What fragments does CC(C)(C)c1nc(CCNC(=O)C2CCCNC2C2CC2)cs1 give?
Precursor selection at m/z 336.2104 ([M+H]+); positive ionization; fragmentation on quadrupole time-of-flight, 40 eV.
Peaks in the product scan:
strong (>30%): 168.0847 [C9H14NS+] 267.1530 [C14H23N2OS+]
medium (5-30%): 124.1128 [C8H14N+] 152.1076 [C9H14NO+] 153.0615 [C8H11NS+] 156.0848 [C8H14NS+] 185.1117 [C9H17N2S+] 211.0907 [C10H15N2OS+]
weak (<5%): 82.0658 [C5H8N+] 112.0220 [C5H6NS+]
CCS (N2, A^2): 184.2
